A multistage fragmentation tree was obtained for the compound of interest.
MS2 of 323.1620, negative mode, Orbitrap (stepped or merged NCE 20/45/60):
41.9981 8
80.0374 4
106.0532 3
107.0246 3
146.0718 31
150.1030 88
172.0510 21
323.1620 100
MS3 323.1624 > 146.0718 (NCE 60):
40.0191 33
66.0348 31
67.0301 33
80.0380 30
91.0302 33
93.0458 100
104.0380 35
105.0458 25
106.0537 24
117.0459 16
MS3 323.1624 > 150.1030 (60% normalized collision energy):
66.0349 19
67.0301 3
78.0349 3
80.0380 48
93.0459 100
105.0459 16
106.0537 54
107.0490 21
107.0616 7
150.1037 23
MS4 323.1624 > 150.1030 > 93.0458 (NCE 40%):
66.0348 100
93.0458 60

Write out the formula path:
C17H19N6O- -(C9H11N3O)-> C8H8N3-
C17H19N6O- -(C9H7N3O)-> C8H12N3- -(C3H7N)-> C5H5N2-
Selected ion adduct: [M-H]-
Formula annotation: C17H20N6O
Connectivity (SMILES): Cc1cc(NC(=O)N2CCCC(c3cn[nH]c3)C2)cn2ccnc12
